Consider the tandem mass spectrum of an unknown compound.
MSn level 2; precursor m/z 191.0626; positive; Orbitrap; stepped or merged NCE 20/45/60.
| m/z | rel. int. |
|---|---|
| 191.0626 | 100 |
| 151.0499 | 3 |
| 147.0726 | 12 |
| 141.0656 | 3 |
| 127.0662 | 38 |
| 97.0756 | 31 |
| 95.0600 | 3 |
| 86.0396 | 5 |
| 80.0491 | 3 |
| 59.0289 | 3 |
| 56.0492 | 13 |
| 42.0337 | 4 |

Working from [M+H]+: M = 191.0626 - 1.0073 = 190.0553 Da.
5 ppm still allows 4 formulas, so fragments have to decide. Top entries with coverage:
C7H8F2N2O2 -0.3 ppm, 98%
C8H12FO2P -3.0 ppm, 3%
C9H12ClFO -3.9 ppm, 3%
No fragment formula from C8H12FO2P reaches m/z 127.0662, yet C7H8F2N2O2 explains it as C6H8FN2+.
Formula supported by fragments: C7H8F2N2O2, -0.3 ppm, RDBE 4.
Working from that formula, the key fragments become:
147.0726 C6H9F2N2+, loss of carbon dioxide (CO2)
127.0662 C6H8FN2+, loss of CHFO2
97.0756 C5H9N2+, loss of C2F2O2
80.0491 C5H6N+, loss of C2H3F2NO2
Product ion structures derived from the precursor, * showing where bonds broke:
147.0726 *c1c(C)nn(C)c1C(F)F
97.0756 *c1c(C)nn(C)c1*
Annotation: Cc1nn(C)c(C(F)F)c1C(=O)O, C7H8F2N2O2
